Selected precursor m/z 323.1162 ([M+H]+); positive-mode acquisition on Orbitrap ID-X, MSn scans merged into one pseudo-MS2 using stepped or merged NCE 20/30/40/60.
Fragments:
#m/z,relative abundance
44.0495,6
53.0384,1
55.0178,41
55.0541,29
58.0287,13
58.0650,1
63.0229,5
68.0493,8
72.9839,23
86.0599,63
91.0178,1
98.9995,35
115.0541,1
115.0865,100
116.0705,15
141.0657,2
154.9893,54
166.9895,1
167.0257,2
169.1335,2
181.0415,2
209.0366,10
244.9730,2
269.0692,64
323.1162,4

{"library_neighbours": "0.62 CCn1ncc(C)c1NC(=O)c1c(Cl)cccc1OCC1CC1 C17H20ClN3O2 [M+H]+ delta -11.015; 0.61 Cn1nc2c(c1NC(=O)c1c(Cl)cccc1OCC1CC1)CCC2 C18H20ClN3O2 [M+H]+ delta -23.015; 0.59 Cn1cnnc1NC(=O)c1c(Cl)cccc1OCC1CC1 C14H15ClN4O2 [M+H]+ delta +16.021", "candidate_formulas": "C9H19ClN8OS (-0.6 ppm), C16H19ClN2O3 (+1.6 ppm), C15H19N2O4P (+2.1 ppm), C14H15FN4O4 (+3.7 ppm), C10H20F2O9 (+4.3 ppm); 30 CHNOPSFCl formulas within 5 ppm", "formula": "C16H19ClN2O3", "fragments": "269.0692 C12H14ClN2O3+; 115.0865 C5H11N2O+; 86.0599 C4H8NO+", "smiles": "c1cc(Cl)c(C(=O)N2CC(C(=O)NC)C2)c(OCC2CC2)c1"}
